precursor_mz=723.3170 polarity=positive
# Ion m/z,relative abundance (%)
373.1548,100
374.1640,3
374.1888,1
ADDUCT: [2M+Na]+
FORMULA: C18H23FN2O4
INSTRUMENT: Bruker timsTOF Pro 2
COLLISION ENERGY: stepped 20/40 eV
CCS: 273.6
